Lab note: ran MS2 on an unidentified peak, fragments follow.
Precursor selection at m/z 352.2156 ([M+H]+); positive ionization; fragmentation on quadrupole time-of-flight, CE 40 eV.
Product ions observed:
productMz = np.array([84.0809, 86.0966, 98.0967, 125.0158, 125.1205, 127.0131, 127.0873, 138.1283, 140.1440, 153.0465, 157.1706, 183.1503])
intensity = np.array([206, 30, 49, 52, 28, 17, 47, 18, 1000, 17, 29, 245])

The [M+H]+ assignment implies a neutral mass of 352.2156 - 1.0073 = 351.2083 Da.
Taking C19H30ClN3O from the 25 candidates at 10 ppm (+1.7 ppm error, RDBE 6).
Annotated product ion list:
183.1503 C10H19N2O+, loss of C9H12ClN
140.1440 C9H18N+, loss of C10H13ClN2O
127.0873 C6H11N2O+, loss of C13H20ClN
125.0158 C7H6Cl+, loss of C12H25N3O; chlorobenzyl
98.0967 C6H12N+, loss of C13H19ClN2O
86.0966 C5H12N+, loss of C14H19ClN2O
84.0809 C5H10N+, loss of C14H21ClN2O; tetrahydropyridinium (piperidine type)
Cleaved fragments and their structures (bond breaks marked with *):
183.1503 *C(=O)NC1CCN(CC(C)C)CC1
140.1440 *C1CCN(CC(C)C)CC1
127.0873 *C(=O)NC1CCN(*)CC1
125.0158 *Cc1ccc(Cl)cc1
Our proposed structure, CC(C)CN1CCC(NC(=O)NC(C)Cc2ccc(Cl)cc2)CC1, matches the formula C19H30ClN3O.
